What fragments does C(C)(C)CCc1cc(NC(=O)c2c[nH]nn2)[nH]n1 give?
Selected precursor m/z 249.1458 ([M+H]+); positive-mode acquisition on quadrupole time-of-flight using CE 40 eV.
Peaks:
96.0199 13
106.0409 20
107.0485 10
120.0565 24
149.0826 17
154.1346 13
164.1188 100
231.1359 79
CCS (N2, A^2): 164.4
